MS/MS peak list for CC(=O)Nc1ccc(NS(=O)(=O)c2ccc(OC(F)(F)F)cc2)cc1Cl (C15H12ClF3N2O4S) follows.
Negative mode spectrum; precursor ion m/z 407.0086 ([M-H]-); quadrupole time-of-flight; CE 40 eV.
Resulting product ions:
407.0090,100.0 C15H11ClF3N2O4S-
224.9844,66.0 C7H4F3O3S-
371.0324,35.1 C15H10F3N2O4S-
84.9913,26.8 CF3O-
146.0484,19.9 C8H6N2O-
147.0568,19.9 C8H7N2O-
238.0751,16.9
183.0330,15.9 C8H8ClN2O-
